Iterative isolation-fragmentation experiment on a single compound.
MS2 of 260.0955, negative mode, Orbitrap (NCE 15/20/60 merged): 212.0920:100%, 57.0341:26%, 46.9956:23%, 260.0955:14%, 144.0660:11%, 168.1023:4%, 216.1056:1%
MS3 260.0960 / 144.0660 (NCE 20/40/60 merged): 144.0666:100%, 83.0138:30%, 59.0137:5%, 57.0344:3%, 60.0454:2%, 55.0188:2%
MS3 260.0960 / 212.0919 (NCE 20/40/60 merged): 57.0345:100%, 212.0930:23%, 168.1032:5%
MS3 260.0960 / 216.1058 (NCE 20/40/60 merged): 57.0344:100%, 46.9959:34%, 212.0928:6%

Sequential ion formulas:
C11H18NO4S-, minus C5H8OS gives C6H10NO3-
C11H18NO4S-, minus CH4S gives C10H14NO4-
C11H18NO4S-, minus CO2 gives C10H18NO2S-
1. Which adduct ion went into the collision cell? [M-H]-
2. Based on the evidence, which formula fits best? C11H19NO4S
3. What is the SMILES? CSCC(C)C(=O)N1CCOCC1CC(=O)O
